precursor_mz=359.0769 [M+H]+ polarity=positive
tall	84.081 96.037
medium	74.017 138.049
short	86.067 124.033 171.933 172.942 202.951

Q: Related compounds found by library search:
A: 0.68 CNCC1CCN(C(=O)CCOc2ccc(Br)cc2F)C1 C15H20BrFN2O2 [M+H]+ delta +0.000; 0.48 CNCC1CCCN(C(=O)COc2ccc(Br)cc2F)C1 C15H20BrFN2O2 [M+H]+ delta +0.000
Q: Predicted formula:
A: C15H20BrFN2O2
Q: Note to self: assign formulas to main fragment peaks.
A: 138.049 C8H7FO+, 124.033 C7H5FO+, 96.037 C6H5F+, 84.081 C5H10N+
Q: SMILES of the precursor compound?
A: C(=O)(CCOc1ccc(Br)cc1F)N(C)C1CCNCC1
Q: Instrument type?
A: Bruker timsTOF Pro 2
Q: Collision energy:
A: 60 eV
Q: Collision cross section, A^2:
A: 174.7
